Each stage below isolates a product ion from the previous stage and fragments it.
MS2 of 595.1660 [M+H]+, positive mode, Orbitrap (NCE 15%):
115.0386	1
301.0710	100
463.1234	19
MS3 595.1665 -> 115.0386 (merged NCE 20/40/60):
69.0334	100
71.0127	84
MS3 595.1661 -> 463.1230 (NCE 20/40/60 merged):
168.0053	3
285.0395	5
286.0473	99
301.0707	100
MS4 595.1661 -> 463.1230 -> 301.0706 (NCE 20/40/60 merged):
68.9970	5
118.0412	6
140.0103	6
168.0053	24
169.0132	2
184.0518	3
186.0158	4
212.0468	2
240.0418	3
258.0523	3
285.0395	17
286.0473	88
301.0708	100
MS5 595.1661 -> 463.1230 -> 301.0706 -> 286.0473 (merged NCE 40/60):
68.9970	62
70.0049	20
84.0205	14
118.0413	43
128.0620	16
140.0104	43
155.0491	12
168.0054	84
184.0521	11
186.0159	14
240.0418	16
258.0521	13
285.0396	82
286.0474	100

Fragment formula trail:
C27H31O15+ -(C22H24O12)-> C5H7O3+
C27H31O15+ -(C5H8O4)-> C22H23O11+ -(C6H10O5)-> C16H13O6+ -(CH3)-> C15H10O6+
{"formula": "C27H30O15", "class": "Isoflavonoids", "np_class": "Shikimates and Phenylpropanoids > Isoflavonoids", "smiles": "COc1c(OC2OC(COC3OCC(O)C(O)C3O)C(O)C(O)C2O)cc2occ(-c3ccc(O)cc3)c(=O)c2c1O", "name": "Tectorigenin 7-O-xylosylglucoside", "main_genus": "Pueraria"}
